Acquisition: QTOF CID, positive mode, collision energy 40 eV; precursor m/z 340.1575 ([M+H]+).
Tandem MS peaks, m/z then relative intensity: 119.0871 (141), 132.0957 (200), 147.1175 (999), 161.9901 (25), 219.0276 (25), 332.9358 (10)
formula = C17H25NO4S
groups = ester; tertiary amine; benzene ring
smiles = CC(C)(C)c1ccc(COC(=O)CN2CCS(=O)(=O)CC2)cc1
